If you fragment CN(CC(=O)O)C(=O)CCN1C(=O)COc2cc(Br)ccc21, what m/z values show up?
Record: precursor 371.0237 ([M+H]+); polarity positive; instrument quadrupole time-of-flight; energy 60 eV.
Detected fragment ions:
- BIG PEAKS, 30-100%: 154.950 [C6H4Br+] / 184.960 [C7H6BrO+] / 211.971 [C8H7BrNO+]
- MID-SIZE PEAKS, 5-30%: 78.047 [C6H6+] / 104.050 [C7H6N+] / 105.057 [C7H7N+] / 133.053 [C8H7NO+] / 142.949 [C5H4Br+] / 156.965 [C6H6Br+] / 183.976 [C7H7BrN+] / 203.058
- SMALL PEAKS, 0-5%: 77.038 [C6H5+] / 174.057 [C10H8NO2+] / 227.966 [C8H7BrNO2+]
CCS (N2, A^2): 175.8
